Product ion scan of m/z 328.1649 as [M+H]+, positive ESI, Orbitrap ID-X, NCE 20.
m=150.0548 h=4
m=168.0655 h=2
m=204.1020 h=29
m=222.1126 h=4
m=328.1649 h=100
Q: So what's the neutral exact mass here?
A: 327.1583
Q: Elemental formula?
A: C18H21N3O3
Q: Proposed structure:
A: COc1ccc(NC(=O)c2c(C)cc(C)n(CC3CC3)c2=O)cn1
